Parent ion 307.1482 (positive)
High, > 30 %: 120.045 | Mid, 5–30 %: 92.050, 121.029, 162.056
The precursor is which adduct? [M+H]+. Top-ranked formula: C16H22N2O2S. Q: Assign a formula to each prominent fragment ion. 162.056 C9H8NO2+; 120.045 C7H6NO+; 92.050 C6H6N+. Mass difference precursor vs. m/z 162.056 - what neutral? C7H15NS. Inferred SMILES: C1CCCC(NC(=O)c2ccc(NC(C)=O)cc2)C1SC. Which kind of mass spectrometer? Bruker timsTOF Pro 2. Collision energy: 40 eV. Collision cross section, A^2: 176.3.
